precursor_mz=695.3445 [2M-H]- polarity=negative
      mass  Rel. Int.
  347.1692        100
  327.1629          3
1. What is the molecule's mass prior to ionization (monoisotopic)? 348.1762
2. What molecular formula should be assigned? C18H22F2N4O
3. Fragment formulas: 347.1692 C18H21F2N4O-; 327.1629 C18H20FN4O-
4. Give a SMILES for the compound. FC(F)c1cc(C(=O)NC2CCN(Cc3ccccc3C)CC2)n[nH]1
5. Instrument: Bruker timsTOF Pro 2
6. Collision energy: 40 eV
7. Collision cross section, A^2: 261.8
